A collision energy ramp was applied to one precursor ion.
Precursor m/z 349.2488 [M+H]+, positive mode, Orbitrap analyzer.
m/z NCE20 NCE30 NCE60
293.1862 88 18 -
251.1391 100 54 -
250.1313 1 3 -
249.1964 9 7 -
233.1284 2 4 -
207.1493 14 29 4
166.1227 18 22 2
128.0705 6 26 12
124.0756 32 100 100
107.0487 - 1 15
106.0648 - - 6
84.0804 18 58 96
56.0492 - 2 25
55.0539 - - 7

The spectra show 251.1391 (C13H19N2O3+) as the strongest signal at low energy, with 124.0756 (C7H10NO+) taking its place at high energy.
1. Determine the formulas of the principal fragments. 293.1862 C16H25N2O3+; 251.1391 C13H19N2O3+; 207.1493 C12H19N2O+; 166.1227 C10H16NO+; 128.0705 C6H10NO2+; 124.0756 C7H10NO+; 107.0487 C7H7O+; 84.0804 C5H10N+
2. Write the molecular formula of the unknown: C20H32N2O3
3. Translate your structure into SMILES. Cc1cc(N)c(OC(C)C)cc1C1CCN(C(=O)OC(C)(C)C)CC1
